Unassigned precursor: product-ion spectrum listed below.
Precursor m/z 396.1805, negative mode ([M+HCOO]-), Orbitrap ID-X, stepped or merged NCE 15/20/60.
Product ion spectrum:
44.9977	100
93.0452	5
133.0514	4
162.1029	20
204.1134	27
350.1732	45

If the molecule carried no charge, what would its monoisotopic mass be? 351.1808. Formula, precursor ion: C19H22N7O3-. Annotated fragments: 350.1732 C18H20N7O-; 204.1134 C11H14N3O-; 162.1029 C9H12N3-; 133.0514 C6H5N4-; 93.0452 C5H5N2-. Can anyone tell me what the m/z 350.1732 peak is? C18H20N7O-. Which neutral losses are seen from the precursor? CH2O2 (formic acid from the adduct) to 350.1732. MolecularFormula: C18H21N7O. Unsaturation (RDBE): 12. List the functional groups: amide, aniline nitrogen, pyridine, piperazine, imidazole. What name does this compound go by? 3-({IMIDAZO[1,2-A]PYRAZIN-3-YL}AMINO)-1-[4-(PYRIDIN-2-YL)PIPERAZIN-1-YL]PROPAN-1-ONE. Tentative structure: O=C(CCNc1cnc2cnccn12)N1CCN(c2ccccn2)CC1.
